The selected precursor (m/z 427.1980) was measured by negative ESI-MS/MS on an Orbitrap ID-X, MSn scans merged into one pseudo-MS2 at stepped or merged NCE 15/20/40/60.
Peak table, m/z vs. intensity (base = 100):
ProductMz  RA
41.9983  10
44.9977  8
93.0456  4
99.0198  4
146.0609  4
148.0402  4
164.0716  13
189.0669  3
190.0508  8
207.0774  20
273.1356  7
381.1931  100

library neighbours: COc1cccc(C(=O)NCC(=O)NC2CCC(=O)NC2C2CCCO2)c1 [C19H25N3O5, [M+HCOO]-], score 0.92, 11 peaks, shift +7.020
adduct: [M+HCOO]-
neutral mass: 382.2005
formula: C21H26N4O3
fragments: 381.1931 C21H25N4O3-, 273.1356 C14H17N4O2-, 207.0774 C10H11N2O3-, 190.0508 C10H8NO3-, 164.0716 C9H10NO2-, 146.0609 C9H8NO-, 93.0456 C5H5N2-, 41.9983 CNO-
neutral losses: CH2O2 (formic acid from the adduct) to 381.1931
diagnostic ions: 41.9983 = cyanate
rdbe: 11
smiles: COc1cccc(C(=O)NCC(=O)NCC2CCN(c3ccncc3)CC2)c1
